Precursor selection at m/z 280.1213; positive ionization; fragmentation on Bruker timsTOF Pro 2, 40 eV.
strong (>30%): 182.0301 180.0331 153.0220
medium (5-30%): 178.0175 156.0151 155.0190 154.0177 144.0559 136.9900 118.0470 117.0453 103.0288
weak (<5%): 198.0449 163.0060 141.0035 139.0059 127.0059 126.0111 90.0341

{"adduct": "[M+H]+", "formula": "C14H18ClN3O", "smiles": "CC(C)CC1COCCN1c1ncc(C#N)cc1Cl", "name": "5-chloro-6-[3-(2-methylpropyl)morpholin-4-yl]pyridine-3-carbonitrile"}
